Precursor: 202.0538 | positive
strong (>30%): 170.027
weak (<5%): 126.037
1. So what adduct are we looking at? [M+H]+
2. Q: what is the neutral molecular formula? C8H11NO3S
3. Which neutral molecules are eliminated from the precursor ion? CH4O (methanol) to 170.027
4. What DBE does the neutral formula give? 4
5. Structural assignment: COC(C)c1nc(C)c(C(=O)O)s1
6. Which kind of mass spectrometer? Orbitrap ID-X
7. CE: 20% (normalized)
